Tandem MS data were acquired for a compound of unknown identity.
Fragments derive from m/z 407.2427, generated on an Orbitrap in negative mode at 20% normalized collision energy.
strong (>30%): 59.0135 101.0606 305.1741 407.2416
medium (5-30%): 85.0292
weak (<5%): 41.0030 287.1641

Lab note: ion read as [M-H]-, so M = 407.2427 + 1.0073 = 408.2500 Da.
Mass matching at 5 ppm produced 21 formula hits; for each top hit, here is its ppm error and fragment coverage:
C17H37N4O5P -0.4 ppm, 100%
C16H33FN6O5 +0.8 ppm, 100%
C23H36O6 -3.0 ppm, 100%
C19H32N6O4 +3.6 ppm, 100%
Result: C23H36O6 (-3.0 ppm, RDBE 6). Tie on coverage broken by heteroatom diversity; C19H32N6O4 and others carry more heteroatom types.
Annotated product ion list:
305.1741 C18H25O4-, loss of C5H10O2
101.0606 C5H9O2-, loss of C18H26O4
85.0292 C4H5O2-, loss of C19H30O4
59.0135 C2H3O2-, loss of C21H32O4; acetate or sugar cross-ring ion
Suggested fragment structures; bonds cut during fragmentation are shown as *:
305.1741 *C1CCC=C2C=CC(C)C(CCC(O)CC(O)CC(=O)O)C21
101.0606 *OC(=O)C(C)CC
59.0135 *CC(=O)O
Best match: Mevinic acid (C23H36O6), SMILES CCC(C)C(=O)OC1CCC=C2C=CC(C)C(CCC(O)CC(O)CC(=O)O)C21
Pathway, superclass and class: Polyketides; Cyclic polyketides
Organisms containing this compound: Penicillium javanicum, Penicillium citrinum
